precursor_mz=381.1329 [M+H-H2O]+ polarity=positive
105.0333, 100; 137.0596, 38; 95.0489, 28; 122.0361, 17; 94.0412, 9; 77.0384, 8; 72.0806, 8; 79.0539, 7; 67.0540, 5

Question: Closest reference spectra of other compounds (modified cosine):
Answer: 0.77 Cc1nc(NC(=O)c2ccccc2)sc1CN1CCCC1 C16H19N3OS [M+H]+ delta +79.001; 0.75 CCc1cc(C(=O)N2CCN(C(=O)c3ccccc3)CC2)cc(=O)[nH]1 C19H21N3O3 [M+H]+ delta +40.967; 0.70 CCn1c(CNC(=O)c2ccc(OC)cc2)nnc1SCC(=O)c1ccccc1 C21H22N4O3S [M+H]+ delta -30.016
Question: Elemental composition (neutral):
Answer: C22H22O7
Question: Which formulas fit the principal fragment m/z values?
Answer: 137.0596 C8H9O2+, 105.0333 C7H5O+, 95.0489 C6H7O+
Question: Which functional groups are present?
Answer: ester; alcohol; methoxy; benzene ring
Question: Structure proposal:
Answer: C1=C(COC(=O)c2ccccc2)C(O)C(OC(=O)c2ccccc2)C(O)C1OC
Question: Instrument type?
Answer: Orbitrap ID-X
Question: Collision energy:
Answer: NCE 60%
